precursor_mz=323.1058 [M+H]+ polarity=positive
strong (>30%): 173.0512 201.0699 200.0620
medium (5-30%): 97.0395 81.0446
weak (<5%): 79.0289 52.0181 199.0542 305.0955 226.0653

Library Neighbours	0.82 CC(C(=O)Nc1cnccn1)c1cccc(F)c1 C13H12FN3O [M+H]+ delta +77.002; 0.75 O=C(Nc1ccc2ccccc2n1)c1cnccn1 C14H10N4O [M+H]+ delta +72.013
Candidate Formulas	C16H11FN6O (+2.1 ppm), C11H21ClF2O6 (-2.9 ppm), C8H15F5N6S (-4.3 ppm); 38 CHNOPSFCl formulas within 5 ppm
Formula	C16H11FN6O
Precursor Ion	C16H12FN6O+
Class	Benzodiazines
Smiles	c1cncc(C(=O)NNc2nc3cc(F)ccc3n3cccc23)n1
Instrument	Orbitrap ID-X
Collision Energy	NCE 60%
